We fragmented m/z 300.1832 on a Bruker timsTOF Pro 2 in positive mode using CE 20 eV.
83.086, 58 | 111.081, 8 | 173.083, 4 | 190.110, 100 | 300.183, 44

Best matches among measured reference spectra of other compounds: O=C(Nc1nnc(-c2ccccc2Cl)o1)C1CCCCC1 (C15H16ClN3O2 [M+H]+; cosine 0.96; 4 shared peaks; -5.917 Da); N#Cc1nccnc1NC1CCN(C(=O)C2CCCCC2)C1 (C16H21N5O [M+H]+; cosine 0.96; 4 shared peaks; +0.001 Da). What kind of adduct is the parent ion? [M+H]+. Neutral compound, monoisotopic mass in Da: 299.1746. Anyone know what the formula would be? C16H21N5O. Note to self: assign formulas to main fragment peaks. 190.110 C9H12N5+; 173.083 C9H9N4+; 111.081 C7H11O+; 83.086 C6H11+. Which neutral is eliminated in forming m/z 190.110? C7H10O. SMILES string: N#Cc1cnc(NC2CCN(C(=O)C3CCCCC3)C2)cn1.
